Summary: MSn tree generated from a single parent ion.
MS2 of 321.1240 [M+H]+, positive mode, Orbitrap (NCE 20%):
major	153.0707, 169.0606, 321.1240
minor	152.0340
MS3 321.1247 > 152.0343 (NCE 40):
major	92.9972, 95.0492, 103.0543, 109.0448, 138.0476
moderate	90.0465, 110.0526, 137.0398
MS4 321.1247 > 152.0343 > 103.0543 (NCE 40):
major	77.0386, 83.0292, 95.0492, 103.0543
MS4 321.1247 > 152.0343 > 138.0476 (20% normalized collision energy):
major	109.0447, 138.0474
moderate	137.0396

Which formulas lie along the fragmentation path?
C16H18FN2O4+ -(C9H12FNO)-> C7H6NO3+
Composition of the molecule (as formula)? C16H17FN2O4. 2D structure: O(C)c1ccc(C(C)NC(=O)c2c[nH]c(=O)cc2OC)cc1F.
